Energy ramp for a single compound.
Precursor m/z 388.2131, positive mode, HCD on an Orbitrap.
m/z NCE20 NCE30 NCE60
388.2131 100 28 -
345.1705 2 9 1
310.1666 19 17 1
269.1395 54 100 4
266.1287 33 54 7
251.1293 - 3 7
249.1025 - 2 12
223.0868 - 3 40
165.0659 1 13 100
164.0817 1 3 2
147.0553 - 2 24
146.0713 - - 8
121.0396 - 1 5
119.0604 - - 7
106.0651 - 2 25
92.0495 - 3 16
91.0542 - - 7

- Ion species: [M+H]+
- Which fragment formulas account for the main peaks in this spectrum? 310.1666 C17H20N5O+; 269.1395 C15H17N4O+; 266.1287 C16H16N3O+; 249.1025 C16H13N2O+; 223.0868 C14H11N2O+; 147.0553 C8H7N2O+; 106.0651 C7H8N+; 92.0495 C6H6N+
- Based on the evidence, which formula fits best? C23H25N5O
- Inferred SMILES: O=C(NCCc1cccnc1)c1cccnc1N1CCNC(c2ccccc2)C1
- Identity: 2-(3-PHENYLPIPERAZIN-1-YL)-N-[2-(PYRIDIN-3-YL)ETHYL]PYRIDINE-3-CARBOXAMIDE
